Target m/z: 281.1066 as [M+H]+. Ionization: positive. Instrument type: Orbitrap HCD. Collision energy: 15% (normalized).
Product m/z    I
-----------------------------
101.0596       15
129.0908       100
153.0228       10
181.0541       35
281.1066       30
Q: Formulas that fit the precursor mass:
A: C12H16N4O2S (-0.3 ppm), C6H15F3N4O5 (-0.5 ppm), C10H18FN2O4P (+1.8 ppm), C7H16F4N4OS (+4.4 ppm); 14 CHNOPSFCl formulas within 5 ppm
Q: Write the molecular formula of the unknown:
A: C12H16N4O2S
Q: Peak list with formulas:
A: 181.0541 C7H9N4S+, 153.0228 C5H5N4S+, 129.0908 C7H13O2+, 101.0596 C5H9O2+
Q: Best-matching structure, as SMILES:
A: CCOC(=O)CCC(C)Sc1nc2ncncc2[nH]1
